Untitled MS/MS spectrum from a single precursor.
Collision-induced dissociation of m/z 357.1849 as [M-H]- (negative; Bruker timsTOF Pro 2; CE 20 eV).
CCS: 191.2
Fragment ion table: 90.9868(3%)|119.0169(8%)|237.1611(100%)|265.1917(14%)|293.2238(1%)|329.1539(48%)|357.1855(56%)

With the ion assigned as [M-H]-, the free molecule has mass 357.1849 + 1.0073 = 358.1922.
We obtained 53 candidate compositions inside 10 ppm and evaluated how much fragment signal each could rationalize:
C12H31ClN6O2S +1.1 ppm, 100%
C17H30N2O4S -1.3 ppm, 100%
C11H31N6O3PS +1.6 ppm, 100%
C10H30N8O2S2 -3.2 ppm, 100%
C13H26N8O2S +6.2 ppm, 100%
Peak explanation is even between C17H30N2O4S and C10H30N8O2S2. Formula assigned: C17H30N2O4S (-1.3 ppm, RDBE 4).
The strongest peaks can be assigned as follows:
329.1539 C15H25N2O4S-, loss of ethylene (C2H4)
265.1917 C15H25N2O2-, loss of C2H4O2S
237.1611 C13H21N2O2-, loss of C4H8O2S
119.0169 C4H7O2S-, loss of C13H22N2O2
Substructure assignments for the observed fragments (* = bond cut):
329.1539 *CC(=O)NCC1CCC(CNC(=O)C2CCCS2(=O)=O)CC1
265.1917 *CC(*)C(=O)NCC1CCC(CNC(=O)CCC)CC1
237.1611 *C(=O)NCC1CCC(CNC(=O)CCC)CC1
119.0169 *C1CCCS1(=O)=O
The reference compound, CCCC(=O)NCC1CCC(CNC(=O)C2CCCS2(=O)=O)CC1, has the formula C17H30N2O4S.
